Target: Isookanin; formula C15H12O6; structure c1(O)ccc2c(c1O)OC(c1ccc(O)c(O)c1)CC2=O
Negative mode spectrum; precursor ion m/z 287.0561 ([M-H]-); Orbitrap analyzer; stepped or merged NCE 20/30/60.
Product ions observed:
S over 30%: m/z 135.0445 [C8H7O2-] / 287.0567
M 5 to 30%: m/z 107.0132 [C6H3O2-] / 123.0081 [C6H3O3-] / 151.0032 [C7H3O4-] / 169.0138 / 269.0455 [C15H9O5-]
W up to 5%: m/z 95.0132 [C5H3O2-] / 134.0366 [C8H6O2-]
